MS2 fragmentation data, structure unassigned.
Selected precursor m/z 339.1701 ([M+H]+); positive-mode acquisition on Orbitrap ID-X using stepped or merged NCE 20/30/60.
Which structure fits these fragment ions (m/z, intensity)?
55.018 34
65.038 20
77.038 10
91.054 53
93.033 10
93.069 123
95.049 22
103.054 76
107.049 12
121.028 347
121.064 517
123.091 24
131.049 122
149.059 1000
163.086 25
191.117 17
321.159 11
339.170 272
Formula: C20H22N2O3
Name: N-{3-[(cyclopropylcarbonyl)amino]-2-methylphenyl}-2-ethoxybenzamide
Smiles: C(C)Oc1ccccc1C(=O)Nc1cccc(NC(=O)C2CC2)c1C
